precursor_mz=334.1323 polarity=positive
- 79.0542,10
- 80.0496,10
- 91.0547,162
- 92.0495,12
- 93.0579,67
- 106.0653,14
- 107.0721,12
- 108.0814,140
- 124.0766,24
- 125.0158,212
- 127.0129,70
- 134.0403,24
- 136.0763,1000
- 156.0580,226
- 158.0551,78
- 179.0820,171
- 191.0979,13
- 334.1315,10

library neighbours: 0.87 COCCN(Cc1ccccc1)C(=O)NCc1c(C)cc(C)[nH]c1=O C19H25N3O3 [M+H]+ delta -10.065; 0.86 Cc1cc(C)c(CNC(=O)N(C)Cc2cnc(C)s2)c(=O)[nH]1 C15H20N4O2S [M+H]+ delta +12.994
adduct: [M+H]+
formula: C17H20ClN3O2
diagnostic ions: 125.0158 = chlorobenzyl, 91.0547 = benzyl/tropylium
smiles: Cc1cc(C)c(CNC(=O)N(C)Cc2ccccc2Cl)c(=O)[nH]1
instrument: Bruker timsTOF Pro 2
collision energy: stepped 20/40/60 eV
ccs: 175.0
